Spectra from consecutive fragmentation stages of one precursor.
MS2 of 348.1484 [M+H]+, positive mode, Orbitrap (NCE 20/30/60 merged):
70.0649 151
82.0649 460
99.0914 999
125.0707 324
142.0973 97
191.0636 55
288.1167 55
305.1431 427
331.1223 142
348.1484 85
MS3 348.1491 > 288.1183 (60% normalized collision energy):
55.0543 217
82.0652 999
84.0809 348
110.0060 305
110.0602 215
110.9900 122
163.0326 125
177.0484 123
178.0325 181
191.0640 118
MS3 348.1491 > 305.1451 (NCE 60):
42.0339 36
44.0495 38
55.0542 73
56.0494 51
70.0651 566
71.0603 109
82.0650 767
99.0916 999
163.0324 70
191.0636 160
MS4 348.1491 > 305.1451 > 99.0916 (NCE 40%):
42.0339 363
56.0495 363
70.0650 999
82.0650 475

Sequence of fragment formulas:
C16H22N5O2S+ -(CH4N2O)-> C15H18N3OS+
C16H22N5O2S+ -(CHNO)-> C15H21N4OS+ -(C10H10N2OS)-> C5H11N2+
{"formula": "C16H21N5O2S", "smiles": "N#Cc1c(NC(=O)CN2CCC(NC(N)=O)C2)sc2c1CCCC2"}
